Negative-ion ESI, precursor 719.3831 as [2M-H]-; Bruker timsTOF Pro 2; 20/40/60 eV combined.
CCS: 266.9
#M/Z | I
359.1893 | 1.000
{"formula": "C19H25FN4O2"}
